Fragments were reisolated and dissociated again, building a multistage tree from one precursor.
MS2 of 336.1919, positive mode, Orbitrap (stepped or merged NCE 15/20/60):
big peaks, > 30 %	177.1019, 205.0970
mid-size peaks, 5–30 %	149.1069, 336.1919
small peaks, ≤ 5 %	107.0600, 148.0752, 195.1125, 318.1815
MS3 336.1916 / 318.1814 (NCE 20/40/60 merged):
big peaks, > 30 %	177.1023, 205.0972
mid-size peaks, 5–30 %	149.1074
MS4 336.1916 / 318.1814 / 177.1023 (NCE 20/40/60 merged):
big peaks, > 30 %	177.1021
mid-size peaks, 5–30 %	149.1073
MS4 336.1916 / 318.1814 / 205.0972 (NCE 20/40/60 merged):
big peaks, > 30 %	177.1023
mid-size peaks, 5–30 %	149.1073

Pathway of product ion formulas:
C17H26N3O4+, minus H2O gives C17H24N3O3+, minus C7H11NO2 gives C10H13N2O+
C17H26N3O4+, minus H2O gives C17H24N3O3+, minus C6H11NO gives C11H13N2O2+
1. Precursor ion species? [M+H]+
2. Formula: C17H25N3O4
3. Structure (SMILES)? CC(C)CC(NC(=O)Cn1nc2c(cc1=O)CCCCC2)C(=O)O
